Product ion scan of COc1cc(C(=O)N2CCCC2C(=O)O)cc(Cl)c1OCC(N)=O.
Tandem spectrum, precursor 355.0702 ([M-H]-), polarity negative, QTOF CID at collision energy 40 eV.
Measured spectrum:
large (30-100%)	202.075 [C11H10N2O2-] 203.059 238.052 239.036 254.059 [C12H13ClNO3-]
medium (5-30%)	136.041 155.998 [C7H5ClO2-] 163.028 183.994 216.067 [C12H10NO3-] 218.081 [C12H12NO3-] 219.053 229.062 [C12H9N2O3-] 237.020 251.058 [C12H12ClN2O2-] 252.043 [C12H11ClNO3-] 259.073 [C13H11N2O4-] 265.039 [C12H10ClN2O3-]
small (0-5%)	178.051 [C9H8NO3-] 220.063 [C11H10NO4-]
CCS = 178.6
